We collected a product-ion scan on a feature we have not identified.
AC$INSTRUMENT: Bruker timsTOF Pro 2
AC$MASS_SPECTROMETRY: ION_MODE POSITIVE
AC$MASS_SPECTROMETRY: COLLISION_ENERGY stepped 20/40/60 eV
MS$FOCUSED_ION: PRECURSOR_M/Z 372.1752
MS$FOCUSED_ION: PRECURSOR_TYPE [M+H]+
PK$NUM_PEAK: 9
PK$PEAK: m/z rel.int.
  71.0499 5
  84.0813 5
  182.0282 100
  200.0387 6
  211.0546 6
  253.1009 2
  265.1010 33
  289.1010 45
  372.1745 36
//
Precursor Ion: C20H26N3O2S+
Formula: C20H25N3O2S
Rdbe: 10
Smiles: Cc1cccc(NC2CCN(C(=O)c3csc(C4CCCO4)n3)CC2)c1
